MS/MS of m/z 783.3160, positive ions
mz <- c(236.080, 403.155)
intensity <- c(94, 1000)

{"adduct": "[2M+Na]+", "formula": "C21H21FN4O2", "groups": "urea; benzene ring; pyrazole; aryl fluoride", "name": "N-(1-benzyl-5-methyl-1H-pyrazol-3-yl)-7-fluoro-2,3,4,5-tetrahydro-1,4-benzoxazepine-4-carboxamide", "smiles": "Cc1cc(NC(=O)N2CCOc3ccc(F)cc3C2)nn1Cc1ccccc1", "instrument": "Bruker timsTOF Pro 2", "collision_energy": "stepped 20/40/60 eV", "ccs": "261.3"}
